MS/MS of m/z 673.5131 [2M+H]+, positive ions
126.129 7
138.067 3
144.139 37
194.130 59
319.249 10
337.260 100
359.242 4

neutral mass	336.2525
formula	C18H32N4O2
smiles	CCc1c(NC(=O)N(C)CC2CCCCC2O)cnn1CC(C)C
instrument	Bruker timsTOF Pro 2
collision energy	20/40/60 eV combined
ccs	274.0
